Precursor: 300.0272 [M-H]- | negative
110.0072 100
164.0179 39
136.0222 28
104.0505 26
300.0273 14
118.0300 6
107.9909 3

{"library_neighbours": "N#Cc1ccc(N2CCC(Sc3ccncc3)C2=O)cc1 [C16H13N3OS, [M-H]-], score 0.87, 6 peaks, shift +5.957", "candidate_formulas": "C14H11N3OS2 (+0.4 ppm), C11H9F2N3O3S (+4.0 ppm), C16H9F2NOS (-9.4 ppm), C10H8F5NO4 (-9.5 ppm); 61 CHNOPSFCl formulas within 10 ppm", "formula": "C14H11N3OS2", "fragments": "164.0179 C8H6NOS-; 136.0222 C7H6NS-; 110.0072 C5H4NS-; 107.9909 C5H2NS-", "smiles": "N#Cc1ccsc1N1CCC(Sc2ccncc2)C1=O", "instrument": "Bruker timsTOF Pro 2", "collision_energy": "20/40/60 eV combined", "ccs": "166.1"}
